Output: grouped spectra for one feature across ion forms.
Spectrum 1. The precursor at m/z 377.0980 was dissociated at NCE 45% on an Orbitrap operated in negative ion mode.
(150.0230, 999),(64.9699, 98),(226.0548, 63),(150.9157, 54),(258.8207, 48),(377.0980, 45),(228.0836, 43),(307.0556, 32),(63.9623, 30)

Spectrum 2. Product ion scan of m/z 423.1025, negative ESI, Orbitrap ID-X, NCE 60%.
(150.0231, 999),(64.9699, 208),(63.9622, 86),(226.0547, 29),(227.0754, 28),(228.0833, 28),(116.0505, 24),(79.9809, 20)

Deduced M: 378.1053 from 377.0980 as [M-H]-; 378.1043 from 423.1025 as [M+HCOO]-.
1. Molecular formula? C18H19FN2O4S
2. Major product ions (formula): from the [M+HCOO]- precursor, 150.0231 C4H8NO3S-, 64.9699 HO2S-, 63.9622 O2S-
3. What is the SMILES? Cc1cc(NC(=O)c2cccc(S(=O)(=O)NC3CCOC3)c2)ccc1F
